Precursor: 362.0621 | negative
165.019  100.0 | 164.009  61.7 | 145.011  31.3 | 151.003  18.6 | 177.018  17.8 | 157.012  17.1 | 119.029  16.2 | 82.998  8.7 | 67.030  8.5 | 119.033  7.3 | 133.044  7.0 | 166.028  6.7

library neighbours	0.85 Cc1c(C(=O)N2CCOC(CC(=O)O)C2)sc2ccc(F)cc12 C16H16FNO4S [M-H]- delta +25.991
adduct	[M-H]-
formula	C16H14FN3O4S
groups	carboxylic acid, amide, methoxy, benzene ring, thiophene, pyrazole, aryl fluoride
smiles	COCc1c(C(=O)Nc2ccn(CC(=O)O)n2)sc2cccc(F)c12
instrument	Bruker timsTOF Pro 2
collision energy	60 eV
ccs	192.6
